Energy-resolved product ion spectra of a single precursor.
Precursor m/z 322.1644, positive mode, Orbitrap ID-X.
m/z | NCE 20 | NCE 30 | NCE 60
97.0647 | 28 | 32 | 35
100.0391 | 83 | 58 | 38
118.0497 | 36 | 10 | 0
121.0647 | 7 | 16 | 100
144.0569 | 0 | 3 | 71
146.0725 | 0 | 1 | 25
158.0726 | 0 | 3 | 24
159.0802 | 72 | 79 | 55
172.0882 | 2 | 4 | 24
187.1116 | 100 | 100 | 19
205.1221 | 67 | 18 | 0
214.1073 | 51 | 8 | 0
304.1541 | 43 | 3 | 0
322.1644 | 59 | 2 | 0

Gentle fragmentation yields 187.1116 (C13H15O+) as the main ion, while stronger fragmentation makes 121.0647 (C8H9O+) the main ion.
{"adduct": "[M+H]+", "fragments": "304.1541 C17H22NO4+; 214.1073 C10H16NO4+; 205.1221 C13H17O2+; 187.1116 C13H15O+; 172.0882 C12H12O+; 159.0802 C11H11O+; 158.0726 C11H10O+; 146.0725 C10H10O+", "formula": "C17H23NO5", "smiles": "COc1ccc(C2(CNC(=O)CCC(=O)O)CCOCC2)cc1"}
